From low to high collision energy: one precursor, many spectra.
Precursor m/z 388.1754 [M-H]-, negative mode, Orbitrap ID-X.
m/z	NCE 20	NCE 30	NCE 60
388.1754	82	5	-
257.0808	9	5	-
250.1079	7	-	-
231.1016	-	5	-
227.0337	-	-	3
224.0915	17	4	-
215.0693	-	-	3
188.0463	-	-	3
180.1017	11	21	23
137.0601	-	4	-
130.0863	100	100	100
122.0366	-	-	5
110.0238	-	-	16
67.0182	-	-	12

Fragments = 130.0863 C6H12NO2-; 110.0238 C5H4NO2-
Formula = C21H27NO6
Name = EiM07-28543
Smiles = CC(C)CC(NC(=O)CCc1c(C)c2ccc(OC)c(C)c2oc1=O)C(=O)O
